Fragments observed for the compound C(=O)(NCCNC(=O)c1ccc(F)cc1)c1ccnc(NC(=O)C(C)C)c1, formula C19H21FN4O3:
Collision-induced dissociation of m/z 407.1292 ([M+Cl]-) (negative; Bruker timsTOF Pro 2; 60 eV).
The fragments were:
tall (> 30 %): 93.0461 [C5H5N2-] | medium (5–30 %): 94.0296, 136.0499 [C6H6N3O-], 138.0351, 163.0884, 232.1095 [C12H14N3O2-]
